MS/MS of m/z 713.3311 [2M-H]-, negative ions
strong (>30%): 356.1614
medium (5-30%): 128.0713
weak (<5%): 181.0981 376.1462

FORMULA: C19H23N3O4
GROUPS: carboxylic acid; amide; benzene ring; indole; piperidine
SMILES: CN(CC(=O)N1CCC(C(=O)O)CC1)C(=O)c1cc2ccccc2n1C
INSTRUMENT: Bruker timsTOF Pro 2
COLLISION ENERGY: 40 eV
CCS: 259.6
